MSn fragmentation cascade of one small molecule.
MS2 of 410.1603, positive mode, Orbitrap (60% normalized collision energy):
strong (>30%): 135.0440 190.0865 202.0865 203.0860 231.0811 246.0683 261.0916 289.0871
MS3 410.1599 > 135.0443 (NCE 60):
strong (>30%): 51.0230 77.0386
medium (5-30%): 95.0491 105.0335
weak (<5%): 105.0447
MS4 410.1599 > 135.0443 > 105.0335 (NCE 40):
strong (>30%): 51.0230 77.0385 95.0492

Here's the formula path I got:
C23H24NO6+ -(C15H17NO4)-> C8H7O2+ -(CH2O)-> C7H5O+
Question: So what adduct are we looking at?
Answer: [M+H]+
Question: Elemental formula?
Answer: C23H23NO6
Question: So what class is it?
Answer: Benzophenanthridine alkaloids / Hexahydrobenzophenanthridine alkaloids
Question: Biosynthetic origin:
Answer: Alkaloids; Tyrosine alkaloids; Isoquinoline alkaloids
Question: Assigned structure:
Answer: CC(=O)OC1Cc2cc3c(cc2C2N(C)Cc4c(ccc5c4OCO5)C12C)OCO3
Question: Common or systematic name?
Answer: Acetylcorynoline
Question: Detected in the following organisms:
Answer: Corydalis incisa, Corydalis conspersa, Corydalis taliensis, Corydalis stricta and others
